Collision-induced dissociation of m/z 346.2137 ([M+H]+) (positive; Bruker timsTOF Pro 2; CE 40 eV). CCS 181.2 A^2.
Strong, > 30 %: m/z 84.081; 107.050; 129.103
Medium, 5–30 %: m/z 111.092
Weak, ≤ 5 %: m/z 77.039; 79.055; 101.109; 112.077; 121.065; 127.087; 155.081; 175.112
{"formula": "C19H27N3O3", "smiles": "CC1CCNC(=O)C1NC(=O)NCc1ccccc1OC1CCCC1"}
